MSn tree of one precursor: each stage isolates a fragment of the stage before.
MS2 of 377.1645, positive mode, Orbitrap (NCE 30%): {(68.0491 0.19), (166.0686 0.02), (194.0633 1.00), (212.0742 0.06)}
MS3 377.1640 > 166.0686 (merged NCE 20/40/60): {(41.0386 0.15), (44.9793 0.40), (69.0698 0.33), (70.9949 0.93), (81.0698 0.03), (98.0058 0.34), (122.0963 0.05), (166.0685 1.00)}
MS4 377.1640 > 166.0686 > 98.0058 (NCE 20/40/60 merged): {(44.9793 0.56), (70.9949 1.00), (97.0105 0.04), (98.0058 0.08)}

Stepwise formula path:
C18H25N4O3S+ -(C9H13N3O3)-> C9H12NS+ -(C5H8)-> C4H4NS+
ADDUCT	[M+H]+
FORMULA	C18H24N4O3S
SMILES	CCc1nnc(C2CC(O)CN2C(=O)c2sc(C3CCCC3)nc2C)o1
